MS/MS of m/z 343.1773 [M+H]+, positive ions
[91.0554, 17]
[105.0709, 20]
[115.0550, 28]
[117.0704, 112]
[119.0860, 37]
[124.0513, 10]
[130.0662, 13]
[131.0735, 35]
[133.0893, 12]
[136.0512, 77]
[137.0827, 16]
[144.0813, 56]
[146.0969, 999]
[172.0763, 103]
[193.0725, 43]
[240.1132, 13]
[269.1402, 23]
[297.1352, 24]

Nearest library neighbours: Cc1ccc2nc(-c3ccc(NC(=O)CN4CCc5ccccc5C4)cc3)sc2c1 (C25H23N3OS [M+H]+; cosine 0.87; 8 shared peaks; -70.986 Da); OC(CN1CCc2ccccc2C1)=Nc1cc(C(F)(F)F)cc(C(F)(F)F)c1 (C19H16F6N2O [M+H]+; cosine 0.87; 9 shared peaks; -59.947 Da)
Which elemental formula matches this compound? C18H22N4O3
Molecular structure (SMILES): CCOC(=O)c1cnn(C)c1NC(=O)CN1CCc2ccccc2C1
Which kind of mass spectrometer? Bruker timsTOF Pro 2
Collision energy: 40 eV
CCS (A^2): 181.9
